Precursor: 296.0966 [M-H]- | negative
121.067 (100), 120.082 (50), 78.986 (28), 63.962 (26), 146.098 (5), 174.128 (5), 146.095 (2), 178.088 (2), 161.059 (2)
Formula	C14H19NO4S
Precursor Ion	C14H18NO4S-
Fragments	146.098 C10H12N-; 121.067 C8H9O-; 120.082 C8H10N-; 78.986 CH3O2S-; 63.962 O2S-
Groups	amide; sulfone; benzene ring
Smiles	c1(C)cc(C)ccc1OCC(=O)NC1CCS(=O)(=O)C1
Instrument	Bruker timsTOF Pro 2
Collision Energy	40 eV
Ccs	172.4
